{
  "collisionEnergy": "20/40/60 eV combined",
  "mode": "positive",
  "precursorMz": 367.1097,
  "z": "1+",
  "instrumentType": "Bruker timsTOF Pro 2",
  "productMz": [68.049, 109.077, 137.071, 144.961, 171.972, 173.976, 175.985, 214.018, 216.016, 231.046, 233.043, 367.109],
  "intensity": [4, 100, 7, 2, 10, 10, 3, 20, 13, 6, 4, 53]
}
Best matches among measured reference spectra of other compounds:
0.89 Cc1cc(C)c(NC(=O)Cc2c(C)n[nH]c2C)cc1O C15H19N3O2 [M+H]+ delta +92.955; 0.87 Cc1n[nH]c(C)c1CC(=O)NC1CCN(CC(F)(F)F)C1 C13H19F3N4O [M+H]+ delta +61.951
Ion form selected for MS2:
[M+H]+
Candidate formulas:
C22H19ClO3 (+0.4 ppm), C17H22ClF3OS (-2.1 ppm), C17H20Cl2N4O (+2.8 ppm), C12H26Cl2FN2O3P (-4.9 ppm); 133 CHNOPSFCl formulas within 10 ppm
Determine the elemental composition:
C17H20Cl2N4O
Top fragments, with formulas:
231.046 C10H13Cl2N2+, 214.018 C10H10Cl2N+, 171.972 C7H4Cl2N+, 137.071 C7H9N2O+, 109.077 C6H9N2+
What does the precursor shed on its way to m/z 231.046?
C7H8N2O
Output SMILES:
Cc1nn(C)cc1CC(=O)NC1CCN(c2ccc(Cl)cc2Cl)C1
